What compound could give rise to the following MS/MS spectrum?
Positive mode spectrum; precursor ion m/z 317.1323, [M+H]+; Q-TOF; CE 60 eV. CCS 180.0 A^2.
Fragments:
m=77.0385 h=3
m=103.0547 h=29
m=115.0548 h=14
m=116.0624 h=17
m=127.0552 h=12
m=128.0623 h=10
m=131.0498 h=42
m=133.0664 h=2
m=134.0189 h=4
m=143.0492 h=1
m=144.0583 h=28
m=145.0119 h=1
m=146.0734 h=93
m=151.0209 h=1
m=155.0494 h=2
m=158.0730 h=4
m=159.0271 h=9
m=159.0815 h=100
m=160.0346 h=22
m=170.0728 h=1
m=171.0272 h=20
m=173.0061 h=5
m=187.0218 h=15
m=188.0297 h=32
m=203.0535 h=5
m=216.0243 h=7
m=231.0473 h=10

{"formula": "C17H20N2O2S", "smiles": "COc1ccc(-c2cc(C(=O)N3CCC(N)C3)sc2C)cc1"}
